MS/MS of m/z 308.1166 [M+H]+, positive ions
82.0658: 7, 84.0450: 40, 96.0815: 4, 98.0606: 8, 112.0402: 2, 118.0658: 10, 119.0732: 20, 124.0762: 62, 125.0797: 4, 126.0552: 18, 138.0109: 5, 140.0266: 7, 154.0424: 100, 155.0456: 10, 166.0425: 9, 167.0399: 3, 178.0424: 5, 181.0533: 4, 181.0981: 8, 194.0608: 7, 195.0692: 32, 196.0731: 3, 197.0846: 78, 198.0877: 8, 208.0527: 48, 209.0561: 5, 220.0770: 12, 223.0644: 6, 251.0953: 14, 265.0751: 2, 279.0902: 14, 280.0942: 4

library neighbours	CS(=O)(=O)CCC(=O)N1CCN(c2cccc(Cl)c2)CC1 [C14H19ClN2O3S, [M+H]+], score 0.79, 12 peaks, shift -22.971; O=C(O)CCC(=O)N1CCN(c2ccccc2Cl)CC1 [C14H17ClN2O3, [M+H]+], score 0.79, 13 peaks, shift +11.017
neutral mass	307.1088
formula	C15H18ClN3O2
precursor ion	C15H19ClN3O2+
smiles	O=C1CC(C(=O)N2CCN(c3ccccc3Cl)CC2)CN1
instrument	Bruker timsTOF Pro 2
collision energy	40 eV
ccs	174.8
